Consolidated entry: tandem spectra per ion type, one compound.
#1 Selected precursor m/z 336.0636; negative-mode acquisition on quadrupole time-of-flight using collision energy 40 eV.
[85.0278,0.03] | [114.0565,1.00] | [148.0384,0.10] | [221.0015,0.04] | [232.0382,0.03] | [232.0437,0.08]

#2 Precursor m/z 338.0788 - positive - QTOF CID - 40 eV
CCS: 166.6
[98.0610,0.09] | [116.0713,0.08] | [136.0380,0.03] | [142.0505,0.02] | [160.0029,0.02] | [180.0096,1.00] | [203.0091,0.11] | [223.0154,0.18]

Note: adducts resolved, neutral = 337.0709 from 336.0636 as [M-H]-, 337.0715 from 338.0788 as [M+H]+.
Formula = C12H14F3N3O3S
Fragments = from the [M+H]+ precursor, 223.0154 C7H6F3N2OS+, 116.0713 C5H10NO2+, 98.0610 C5H8NO+
Smiles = C(NC(=O)N1CCC(C(=O)O)C1)(c1nc(C)cs1)C(F)(F)F
Name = 1-{[2,2,2-trifluoro-1-(4-methyl-1,3-thiazol-2-yl)ethyl]carbamoyl}pyrrolidine-3-carboxylic acid
